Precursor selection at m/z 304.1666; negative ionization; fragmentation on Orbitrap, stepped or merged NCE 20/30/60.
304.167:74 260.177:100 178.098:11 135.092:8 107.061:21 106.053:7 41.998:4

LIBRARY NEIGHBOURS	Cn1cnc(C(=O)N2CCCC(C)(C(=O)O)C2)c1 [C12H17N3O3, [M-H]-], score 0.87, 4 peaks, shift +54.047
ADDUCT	[M-H]-
FORMULA	C16H23N3O3
PRECURSOR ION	C16H22N3O3-
NEUTRAL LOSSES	CO2 (carbon dioxide) to 260.177
SMILES	CCn1cc(C(=O)N2CCCCC2CC(=O)O)c(C2CC2)n1
